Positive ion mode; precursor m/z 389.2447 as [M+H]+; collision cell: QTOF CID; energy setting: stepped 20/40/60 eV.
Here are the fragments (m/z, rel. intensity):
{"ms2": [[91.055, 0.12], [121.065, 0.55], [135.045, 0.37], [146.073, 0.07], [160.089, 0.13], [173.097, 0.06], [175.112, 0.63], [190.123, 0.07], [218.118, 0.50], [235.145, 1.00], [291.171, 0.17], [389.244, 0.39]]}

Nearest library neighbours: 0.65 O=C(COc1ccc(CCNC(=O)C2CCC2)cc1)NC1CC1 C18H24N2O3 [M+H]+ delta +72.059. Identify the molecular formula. C22H32N2O4. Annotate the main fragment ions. 235.145 C13H19N2O2+, 218.118 C13H16NO2+, 175.112 C12H15O+, 135.045 C8H7O2+, 121.065 C8H9O+. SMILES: COc1cccc(C2CC(C)CN2C(=O)NC2CCOC3(CCOCC3)C2)c1.
